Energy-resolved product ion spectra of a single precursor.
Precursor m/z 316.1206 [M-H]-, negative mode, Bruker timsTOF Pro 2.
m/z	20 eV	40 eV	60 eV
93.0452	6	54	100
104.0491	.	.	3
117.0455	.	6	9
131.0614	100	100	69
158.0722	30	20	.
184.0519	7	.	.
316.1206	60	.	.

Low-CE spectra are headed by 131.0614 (C8H7N2-); high-CE spectra are headed by 93.0452 (C5H5N2-).
Assigned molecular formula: C18H15N5O
Can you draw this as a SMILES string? Cc1c(C#N)cccc1NC(=O)c1cnn(-c2ccccn2)c1C
